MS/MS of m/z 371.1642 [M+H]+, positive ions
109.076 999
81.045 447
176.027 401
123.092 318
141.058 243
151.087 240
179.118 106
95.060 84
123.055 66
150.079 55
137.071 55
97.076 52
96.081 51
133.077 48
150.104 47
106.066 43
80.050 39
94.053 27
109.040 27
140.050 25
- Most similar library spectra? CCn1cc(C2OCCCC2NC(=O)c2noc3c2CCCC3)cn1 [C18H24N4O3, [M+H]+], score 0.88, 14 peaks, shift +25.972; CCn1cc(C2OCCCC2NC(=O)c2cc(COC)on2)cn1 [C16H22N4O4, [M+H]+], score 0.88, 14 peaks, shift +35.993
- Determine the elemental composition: C20H23ClN4O
- Which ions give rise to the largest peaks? 176.027 C10H7ClN+; 141.058 C10H7N+; 123.092 C7H11N2+; 109.076 C6H9N2+; 81.045 C4H5N2+
- What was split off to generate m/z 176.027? C10H17N3O
- Proposed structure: CCn1cc(C2OCCCC2NCc2cc(Cl)cc3cccnc23)cn1
- Instrument: Bruker timsTOF Pro 2
- Energy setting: 60 eV
- CCS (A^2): 187.5
